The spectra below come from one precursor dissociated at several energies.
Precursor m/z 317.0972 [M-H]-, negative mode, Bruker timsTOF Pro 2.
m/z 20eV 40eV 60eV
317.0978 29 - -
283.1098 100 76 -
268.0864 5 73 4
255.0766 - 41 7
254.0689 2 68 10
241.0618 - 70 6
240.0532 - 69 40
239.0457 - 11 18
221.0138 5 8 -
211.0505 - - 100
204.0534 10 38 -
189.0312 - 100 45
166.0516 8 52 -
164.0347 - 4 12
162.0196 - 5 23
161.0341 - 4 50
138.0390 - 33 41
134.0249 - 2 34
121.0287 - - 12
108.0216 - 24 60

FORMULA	C16H18N2O3S
SMILES	CN(Cc1nc2c(s1)CCCC2)C(=O)c1cc(O)cc(O)c1
